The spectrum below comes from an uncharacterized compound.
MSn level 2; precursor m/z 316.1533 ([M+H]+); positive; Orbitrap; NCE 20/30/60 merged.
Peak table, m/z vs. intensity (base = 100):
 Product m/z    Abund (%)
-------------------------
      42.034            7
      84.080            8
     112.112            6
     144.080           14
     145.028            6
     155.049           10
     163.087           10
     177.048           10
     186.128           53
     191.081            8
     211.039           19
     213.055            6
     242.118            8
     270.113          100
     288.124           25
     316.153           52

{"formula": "C18H21NO4", "groups": "ester; benzene ring; pyridine", "smiles": "CCCn1c(C)c(C(=O)OCC)c(O)c(-c2ccccc2)c1=O"}
